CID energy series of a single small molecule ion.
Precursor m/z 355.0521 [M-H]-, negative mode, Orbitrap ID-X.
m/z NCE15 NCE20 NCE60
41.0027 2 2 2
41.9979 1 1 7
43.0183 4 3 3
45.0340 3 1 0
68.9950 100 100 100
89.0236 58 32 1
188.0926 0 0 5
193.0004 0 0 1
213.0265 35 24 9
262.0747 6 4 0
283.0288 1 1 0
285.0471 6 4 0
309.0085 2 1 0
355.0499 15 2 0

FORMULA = C13H10F6N2O3
SMILES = CCOC(=O)N1C(=O)c2ccccc2NC1(C(F)(F)F)C(F)(F)F
NAME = ethyl 4-oxo-2,2-bis(trifluoromethyl)-1H-quinazoline-3-carboxylate
